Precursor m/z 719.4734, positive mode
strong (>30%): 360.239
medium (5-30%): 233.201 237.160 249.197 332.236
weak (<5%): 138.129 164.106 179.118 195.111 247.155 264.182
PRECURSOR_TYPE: [2M+H]+
Neutral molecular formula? C19H29N5O2
Please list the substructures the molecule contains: amide; piperidine
Structure, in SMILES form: Cc1n[nH]nc1C(=O)N1CCC2(CCCC2NC(=O)CC2CC2C)CC1
Proper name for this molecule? N-[8-(5-methyl-2H-1,2,3-triazole-4-carbonyl)-8-azaspiro[4.5]decan-1-yl]-2-(2-methylcyclopropyl)acetamide
Instrument: Bruker timsTOF Pro 2
Which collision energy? 40 eV
CCS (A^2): 265.5
